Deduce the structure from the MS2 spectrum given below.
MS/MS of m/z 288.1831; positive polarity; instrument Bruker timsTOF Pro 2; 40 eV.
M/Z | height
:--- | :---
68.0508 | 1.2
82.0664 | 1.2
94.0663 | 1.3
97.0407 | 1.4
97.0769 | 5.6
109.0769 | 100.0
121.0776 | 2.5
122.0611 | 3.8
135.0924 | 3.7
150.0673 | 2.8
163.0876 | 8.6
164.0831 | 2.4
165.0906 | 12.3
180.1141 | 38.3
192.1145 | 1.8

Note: [M+H]+ assumed; M = 288.1831 - 1.0073 = 287.1758 Da.
10 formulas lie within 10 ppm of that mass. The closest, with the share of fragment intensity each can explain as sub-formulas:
C12H22FN5O2 +0.2 ppm, 91%
C13H26N3O2P -1.5 ppm, 91%
C15H21N5O +4.2 ppm, 99%
Best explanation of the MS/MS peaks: C15H21N5O (+4.2 ppm, RDBE 8).
Given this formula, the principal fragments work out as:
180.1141 C9H14N3O+, loss of C6H8N2
165.0906 C8H11N3O+, loss of C7H11N2
163.0876 C9H11N2O+, loss of C6H11N3
135.0924 C8H11N2+, loss of C7H11N3O
109.0769 C6H9N2+, loss of C9H13N3O
97.0769 C5H9N2+, loss of C10H13N3O
The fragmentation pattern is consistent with Cc1n[nH]c(C)c1CNC(=O)c1cnc(C(C)(C)C)nc1, formula C15H21N5O.
